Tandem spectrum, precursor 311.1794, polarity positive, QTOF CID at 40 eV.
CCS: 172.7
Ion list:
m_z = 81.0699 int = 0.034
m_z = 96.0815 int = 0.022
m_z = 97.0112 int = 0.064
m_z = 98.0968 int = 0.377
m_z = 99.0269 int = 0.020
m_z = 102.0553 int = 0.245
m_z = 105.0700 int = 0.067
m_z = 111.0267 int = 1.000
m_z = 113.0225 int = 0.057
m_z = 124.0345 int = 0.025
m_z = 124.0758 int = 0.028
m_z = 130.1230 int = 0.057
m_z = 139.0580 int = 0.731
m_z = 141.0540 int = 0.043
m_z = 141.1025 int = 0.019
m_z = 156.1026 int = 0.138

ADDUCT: [M+H]+
NEUTRAL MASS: 310.1715
PRECURSOR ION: C16H27N2O2S+
FRAGMENTS: 139.0580 C8H11S+; 111.0267 C6H7S+; 98.0968 C6H12N+
FORMULA: C16H26N2O2S
RDBE: 5
GROUPS: methoxy, urea, thiophene
SMILES: CCC(NC(=O)N1CCCC(OC)CC1)c1csc(C)c1
NAME: 4-methoxy-N-[1-(5-methylthiophen-3-yl)propyl]azepane-1-carboxamide
